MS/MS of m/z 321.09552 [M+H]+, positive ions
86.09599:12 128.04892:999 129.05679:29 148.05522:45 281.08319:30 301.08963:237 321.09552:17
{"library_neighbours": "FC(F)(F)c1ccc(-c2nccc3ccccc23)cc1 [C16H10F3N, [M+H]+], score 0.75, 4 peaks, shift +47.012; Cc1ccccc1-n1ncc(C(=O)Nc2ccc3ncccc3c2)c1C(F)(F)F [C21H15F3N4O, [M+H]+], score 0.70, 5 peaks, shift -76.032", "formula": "C15H11F3N4O", "fragments": "301.08963 C15H11F2N4O+; 128.04892 C9H6N+", "smiles": "Cn1cc(NC(=O)c2ccc3ncccc3c2)c(C(F)(F)F)n1", "instrument": "Orbitrap ID-X", "collision_energy": "NCE 45"}
